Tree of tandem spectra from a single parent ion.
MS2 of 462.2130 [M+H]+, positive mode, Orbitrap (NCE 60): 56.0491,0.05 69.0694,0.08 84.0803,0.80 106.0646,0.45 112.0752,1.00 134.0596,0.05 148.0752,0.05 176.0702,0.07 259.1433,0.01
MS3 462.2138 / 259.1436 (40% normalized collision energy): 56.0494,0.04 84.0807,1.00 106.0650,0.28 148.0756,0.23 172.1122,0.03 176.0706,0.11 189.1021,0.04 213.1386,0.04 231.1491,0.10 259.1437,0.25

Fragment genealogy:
C25H28N5O4+, minus C10H9N3O2 gives C15H19N2O2+
{"formula": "C25H27N5O4", "smiles": "CC(=O)Nc1ccc(CC(=O)N2CCCC(c3nc(-c4ccc(NC(C)=O)cc4)no3)C2)cc1", "name": "N-[4-(5-{1-[2-(4-ACETAMIDOPHENYL)ACETYL]PIPERIDIN-3-YL}-1,2,4-OXADIAZOL-3-YL)PHENYL]ACETAMIDE"}
